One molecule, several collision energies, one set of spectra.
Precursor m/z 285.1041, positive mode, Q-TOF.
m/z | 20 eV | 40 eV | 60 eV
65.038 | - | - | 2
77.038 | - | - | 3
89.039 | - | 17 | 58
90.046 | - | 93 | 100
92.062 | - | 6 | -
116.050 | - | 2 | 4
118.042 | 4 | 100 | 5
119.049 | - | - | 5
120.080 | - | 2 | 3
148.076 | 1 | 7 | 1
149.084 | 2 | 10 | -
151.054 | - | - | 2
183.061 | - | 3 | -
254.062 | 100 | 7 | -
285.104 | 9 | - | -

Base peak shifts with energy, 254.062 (C15H9FNO2+) first, then 90.046 (C7H6+) at the top of the ramp.
ADDUCT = [M+H]+
FORMULA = C16H13FN2O2
SMILES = c1ccc(COc2cccc(F)c2C#N)cc1C(=O)NC
